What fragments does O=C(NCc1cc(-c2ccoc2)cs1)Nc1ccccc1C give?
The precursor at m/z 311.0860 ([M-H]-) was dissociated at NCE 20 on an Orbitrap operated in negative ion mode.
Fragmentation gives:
+++, >30%: 106.0655 [C7H8N-]
++, 5-30%: 204.0113 [C10H6NO2S-], 149.0058 [C8H5OS-]
+, <5%: 311.0847 [C17H15N2O2S-]
